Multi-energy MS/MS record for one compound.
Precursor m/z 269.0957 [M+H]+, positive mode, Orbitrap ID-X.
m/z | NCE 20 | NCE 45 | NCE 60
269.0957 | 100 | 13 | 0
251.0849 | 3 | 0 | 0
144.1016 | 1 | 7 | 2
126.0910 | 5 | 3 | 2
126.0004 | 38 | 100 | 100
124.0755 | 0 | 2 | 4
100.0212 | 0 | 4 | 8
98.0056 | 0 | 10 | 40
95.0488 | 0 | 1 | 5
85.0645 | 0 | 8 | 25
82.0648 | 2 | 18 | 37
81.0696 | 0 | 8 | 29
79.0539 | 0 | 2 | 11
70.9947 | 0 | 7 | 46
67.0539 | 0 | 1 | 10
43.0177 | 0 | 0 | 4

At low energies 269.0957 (C12H17N2O3S+) dominates the spectrum; 126.0004 (C5H4NOS+) does so at high energies.
1. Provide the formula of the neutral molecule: C12H16N2O3S
2. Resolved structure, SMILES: Cc1ncsc1C(=O)N1CCC(CC(=O)O)CC1
